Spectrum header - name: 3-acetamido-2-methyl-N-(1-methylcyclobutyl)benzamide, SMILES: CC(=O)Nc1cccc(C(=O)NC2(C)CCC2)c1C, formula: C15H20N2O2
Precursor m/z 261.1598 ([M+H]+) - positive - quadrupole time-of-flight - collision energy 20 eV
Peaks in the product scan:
(134.0605, 0.02); (150.0916, 0.06); (176.0712, 1.00); (193.0978, 0.35); (261.1602, 0.11)
CCS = 165.0
